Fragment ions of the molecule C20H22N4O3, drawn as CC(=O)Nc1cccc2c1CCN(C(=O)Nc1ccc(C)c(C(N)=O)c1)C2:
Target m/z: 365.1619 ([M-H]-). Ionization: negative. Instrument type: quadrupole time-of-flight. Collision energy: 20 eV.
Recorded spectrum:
BIG PEAKS (above 30% of base peak) | 215.0828; 365.1629
MID-SIZE PEAKS (5-30%) | 149.0723; 175.0511; 189.1030; 322.1556; 323.1529
CCS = 183.0
